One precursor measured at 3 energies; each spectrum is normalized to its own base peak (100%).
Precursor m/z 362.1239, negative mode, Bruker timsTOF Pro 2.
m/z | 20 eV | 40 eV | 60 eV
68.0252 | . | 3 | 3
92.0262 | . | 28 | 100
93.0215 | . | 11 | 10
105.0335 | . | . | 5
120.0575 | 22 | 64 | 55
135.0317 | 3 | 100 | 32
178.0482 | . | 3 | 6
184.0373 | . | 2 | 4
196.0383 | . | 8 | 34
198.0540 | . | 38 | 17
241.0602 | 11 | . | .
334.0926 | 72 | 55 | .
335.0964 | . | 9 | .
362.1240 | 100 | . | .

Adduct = [M-H]-
Fragments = 334.0926 C15H11F3N5O-; 241.0602 C11H8F3N2O-; 198.0540 C10H7F3N-; 196.0383 C10H5F3N-; 135.0317 C5H3N4O-
Formula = C17H16F3N5O
Smiles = Cn1c(C(=O)NC2(c3nnc[nH]3)CCC2)cc2cc(C(F)(F)F)ccc21
